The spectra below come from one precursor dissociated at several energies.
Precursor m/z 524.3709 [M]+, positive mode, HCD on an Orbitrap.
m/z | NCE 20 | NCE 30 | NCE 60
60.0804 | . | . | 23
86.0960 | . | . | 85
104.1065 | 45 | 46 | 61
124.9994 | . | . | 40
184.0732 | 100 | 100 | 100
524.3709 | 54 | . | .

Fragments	184.0732 C5H15NO4P+; 124.9994 C2H6O4P+; 104.1065 C5H14NO+; 86.0960 C5H12N+; 60.0804 C3H10N+
Formula	C26H55NO7P+
Class	Lipids and lipid-like molecules > Glycerophospholipids
Smiles	O(CC(O)COP(=O)(O)OCC[N+](C)(C)C)C(=O)CCCCCCCCCCCCCCCCC
